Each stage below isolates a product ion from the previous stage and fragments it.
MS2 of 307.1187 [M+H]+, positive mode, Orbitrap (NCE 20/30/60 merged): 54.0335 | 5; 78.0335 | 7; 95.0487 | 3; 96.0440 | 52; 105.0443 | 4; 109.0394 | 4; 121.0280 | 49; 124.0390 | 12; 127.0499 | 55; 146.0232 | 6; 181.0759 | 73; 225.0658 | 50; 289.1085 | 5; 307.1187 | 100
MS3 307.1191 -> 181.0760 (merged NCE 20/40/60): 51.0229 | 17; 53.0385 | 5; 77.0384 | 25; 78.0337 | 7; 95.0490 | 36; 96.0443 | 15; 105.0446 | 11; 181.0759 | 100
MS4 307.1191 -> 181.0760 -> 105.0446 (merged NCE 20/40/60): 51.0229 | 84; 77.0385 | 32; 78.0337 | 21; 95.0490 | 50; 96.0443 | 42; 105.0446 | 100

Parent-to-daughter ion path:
C17H15N4O2+ -(C5H6N2O2)-> C12H9N2+ -(C6H4)-> C6H5N2+
Formula	C17H14N4O2
Smiles	Cn1ccnc1C(=O)c1ccc(NC(=O)c2ccccn2)cc1
Name	N-{4-[(1-methyl-1H-imidazol-2-yl)carbonyl]phenyl}pyridine-2-carboxamide
